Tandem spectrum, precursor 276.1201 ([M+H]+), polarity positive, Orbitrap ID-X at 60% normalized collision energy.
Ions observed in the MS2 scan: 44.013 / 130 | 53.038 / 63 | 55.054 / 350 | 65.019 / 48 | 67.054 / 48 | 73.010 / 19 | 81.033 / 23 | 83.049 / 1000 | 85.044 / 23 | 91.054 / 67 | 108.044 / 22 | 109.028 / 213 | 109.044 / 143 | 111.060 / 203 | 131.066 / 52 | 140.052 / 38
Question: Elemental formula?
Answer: C13H16F3NO2
Question: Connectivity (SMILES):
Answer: O=C(NC1CCC(C(F)(F)F)CC1)c1coc(C)c1
